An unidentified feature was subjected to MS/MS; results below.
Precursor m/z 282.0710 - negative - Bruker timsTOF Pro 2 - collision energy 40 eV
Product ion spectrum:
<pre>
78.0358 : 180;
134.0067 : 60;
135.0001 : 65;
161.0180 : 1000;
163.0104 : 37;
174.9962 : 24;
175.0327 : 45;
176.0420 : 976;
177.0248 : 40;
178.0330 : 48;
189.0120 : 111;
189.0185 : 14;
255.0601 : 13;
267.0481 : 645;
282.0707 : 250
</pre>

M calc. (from [M-H]-): 282.0710 + 1.0073 = 283.0783 Da
For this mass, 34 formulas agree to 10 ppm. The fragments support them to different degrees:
C15H13N3OS +1.2 ppm, 98%
C13H18NO2PS -4.6 ppm, 100%
C12H11F2N3O3 +5.0 ppm, 100%
No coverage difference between C15H13N3OS and C12H11F2N3O3 was observed; formula = C15H13N3OS (+1.2 ppm, RDBE 11).
Top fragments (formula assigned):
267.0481 C14H9N3OS-, loss of a methyl radical (CH3)
189.0120 C9H5N2OS-, loss of C6H7N
176.0420 C9H8N2S-, loss of C6H4NO
175.0327 C9H7N2S-, loss of C6H5NO
161.0180 C8H5N2S-, loss of C7H7NO
134.0067 C7H4NS-, loss of C8H8N2O
78.0358 C5H4N-, loss of C10H8N2OS
Structural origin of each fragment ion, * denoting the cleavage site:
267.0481 *Cc1ccc2nc(NC(=O)c3ccncc3)sc2c1
189.0120 *Cc1ccc2nc(NC(*)=O)sc2c1
176.0420 *Nc1nc2ccc(CC)cc2s1
175.0327 *Nc1nc2ccc(CC)cc2s1
The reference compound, CCc1ccc2nc(NC(=O)c3ccncc3)sc2c1, has the formula C15H13N3OS.
